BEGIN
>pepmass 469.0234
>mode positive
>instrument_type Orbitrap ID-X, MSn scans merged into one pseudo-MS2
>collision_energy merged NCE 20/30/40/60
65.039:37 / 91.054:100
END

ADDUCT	[M+H-H2O]+
CANDIDATE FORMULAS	C12H10ClF3N8O8 (+1.0 ppm), C24H16Cl2O7 (-1.3 ppm), C31H9ClF2O2 (+1.6 ppm), C12H18ClF3N4O7S2 (+1.9 ppm), C11H19F5O11S2 (-4.5 ppm); 271 CHNOPSFCl formulas within 5 ppm
FORMULA	C24H16Cl2O7
FRAGMENTS	91.054 C7H7+
DIAGNOSTIC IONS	91.054 = benzyl/tropylium
CLASS	Organoheterocyclic compounds > Benzopyrans > 1-benzopyrans
SMILES	CC(=O)Oc1cc2c(cc1Cl)C(c1ccccc1C(=O)O)c1cc(Cl)c(OC(C)=O)cc1O2
